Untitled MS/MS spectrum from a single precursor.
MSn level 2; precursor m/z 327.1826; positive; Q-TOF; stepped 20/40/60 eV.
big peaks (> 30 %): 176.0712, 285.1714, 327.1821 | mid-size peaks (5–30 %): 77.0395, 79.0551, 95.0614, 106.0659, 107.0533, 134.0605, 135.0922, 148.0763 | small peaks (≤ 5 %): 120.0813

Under [M+H]+, neutral M equals 327.1826 - 1.0073 = 326.1753 Da.
Neutral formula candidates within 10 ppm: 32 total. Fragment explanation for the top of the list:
C15H23FN4O3 -0.3 ppm, 72%
C16H27N2O3P -1.9 ppm, 81%
C18H22N4O2 +3.2 ppm, 85%
C15H26N4O2S -7.1 ppm, 76%
On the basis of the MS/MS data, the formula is C18H22N4O2 (+3.2 ppm; 10 rings and double bonds).
So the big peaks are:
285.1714 C16H21N4O+, loss of ketene (C2H2O)
176.0712 C10H10NO2+, loss of C8H13N3
148.0763 C9H10NO+, loss of C9H13N3O
134.0605 C8H8NO+, loss of C10H15N3O
106.0659 C7H8N+, loss of C11H15N3O2
Our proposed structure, CC(=O)Nc1cc(C(=O)N2CCC(c3cnn(C)c3)C2)ccc1C, matches the formula C18H22N4O2.
